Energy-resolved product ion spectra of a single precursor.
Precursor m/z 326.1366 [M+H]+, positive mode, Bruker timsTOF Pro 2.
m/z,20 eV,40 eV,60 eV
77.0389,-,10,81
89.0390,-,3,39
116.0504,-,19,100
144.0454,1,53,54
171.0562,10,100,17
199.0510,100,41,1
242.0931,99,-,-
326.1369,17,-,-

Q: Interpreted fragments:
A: 242.0931 C13H12N3O2+; 199.0510 C11H7N2O2+; 171.0562 C10H7N2O+; 77.0389 C6H5+
Q: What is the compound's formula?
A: C15H15N7O2
Q: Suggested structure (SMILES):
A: c1cccc(Oc2cnc(C(=O)NC(C)c3nnnn3C)cn2)c1
